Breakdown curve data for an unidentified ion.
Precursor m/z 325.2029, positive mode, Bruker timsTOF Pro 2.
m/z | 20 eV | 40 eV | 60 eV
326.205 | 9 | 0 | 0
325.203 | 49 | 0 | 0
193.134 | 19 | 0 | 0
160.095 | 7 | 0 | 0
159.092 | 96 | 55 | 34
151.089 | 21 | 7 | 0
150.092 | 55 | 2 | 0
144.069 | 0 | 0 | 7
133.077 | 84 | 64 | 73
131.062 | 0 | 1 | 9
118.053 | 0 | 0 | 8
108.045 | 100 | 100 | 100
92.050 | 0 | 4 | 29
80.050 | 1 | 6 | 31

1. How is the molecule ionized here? [M+H]+
2. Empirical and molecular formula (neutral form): C19H24N4O
3. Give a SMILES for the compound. CC(C)Oc1ccc(CNC(C)c2nc3ccccc3n2C)cn1
4. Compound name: [1-(1-methyl-1H-1,3-benzodiazol-2-yl)ethyl]({[6-(propan-2-yloxy)pyridin-3-yl]methyl})amine
